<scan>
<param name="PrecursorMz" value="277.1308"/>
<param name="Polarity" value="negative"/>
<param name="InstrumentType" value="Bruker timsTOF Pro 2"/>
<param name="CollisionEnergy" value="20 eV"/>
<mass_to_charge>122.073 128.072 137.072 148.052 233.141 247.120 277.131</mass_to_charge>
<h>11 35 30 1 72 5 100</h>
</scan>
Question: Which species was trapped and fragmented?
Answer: [M-H]-
Question: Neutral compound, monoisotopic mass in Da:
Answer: 278.1379
Question: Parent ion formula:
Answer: C13H17N4O3-
Question: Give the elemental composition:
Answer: C13H18N4O3
Question: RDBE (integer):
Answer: 7
Question: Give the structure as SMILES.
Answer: CC1(C(=O)O)CCN(C(=O)Cn2cc(C3CC3)nn2)C1
